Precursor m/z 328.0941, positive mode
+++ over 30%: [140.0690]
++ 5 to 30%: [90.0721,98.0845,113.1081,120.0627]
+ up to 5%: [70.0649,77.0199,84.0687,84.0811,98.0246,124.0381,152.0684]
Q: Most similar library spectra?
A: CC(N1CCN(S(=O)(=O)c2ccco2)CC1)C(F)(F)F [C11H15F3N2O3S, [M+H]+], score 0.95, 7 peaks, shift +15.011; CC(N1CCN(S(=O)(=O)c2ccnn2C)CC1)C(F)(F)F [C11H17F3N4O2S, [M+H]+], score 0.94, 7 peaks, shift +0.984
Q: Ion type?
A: [M+H]+
Q: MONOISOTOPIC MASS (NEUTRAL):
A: 327.0864
Q: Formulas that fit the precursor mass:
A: C11H16F3N3O3S (+1.2 ppm), C8H18ClN7O3S (-3.7 ppm), C9H16ClF2N7S (+7.3 ppm); 67 CHNOPSFCl formulas within 10 ppm
Q: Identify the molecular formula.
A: C11H16F3N3O3S
Q: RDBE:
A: 4
Q: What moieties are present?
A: tertiary amine; sulfonamide; piperazine; trifluoromethyl
Q: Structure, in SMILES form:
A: CC(N1CCN(S(=O)(=O)Cc2ccon2)CC1)C(F)(F)F
Q: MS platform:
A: Bruker timsTOF Pro 2
Q: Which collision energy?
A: 60 eV
Q: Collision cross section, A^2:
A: 158.3
